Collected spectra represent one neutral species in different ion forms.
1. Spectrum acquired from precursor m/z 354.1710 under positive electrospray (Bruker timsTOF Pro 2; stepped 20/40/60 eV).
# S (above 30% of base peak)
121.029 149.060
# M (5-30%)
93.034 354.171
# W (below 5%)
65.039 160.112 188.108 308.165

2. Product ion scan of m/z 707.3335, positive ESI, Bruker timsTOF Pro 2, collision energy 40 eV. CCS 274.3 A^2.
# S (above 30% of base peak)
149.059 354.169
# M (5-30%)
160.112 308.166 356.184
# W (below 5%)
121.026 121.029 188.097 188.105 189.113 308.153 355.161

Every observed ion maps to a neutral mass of 353.1637 from 354.1710 as [M+H]+, 353.1631 from 707.3335 as [2M+H]+.
{"formula": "C21H23NO4", "fragments": "from the [2M+H]+ precursor, 354.169 C21H24NO4+; 308.166 C20H22NO2+; 188.105 C12H14NO+; 160.112 C11H14N+; 149.059 C9H9O2+", "smiles": "CCOc1ccc(C(=O)N2CCC(C(=O)O)(c3ccccc3)CC2)cc1"}
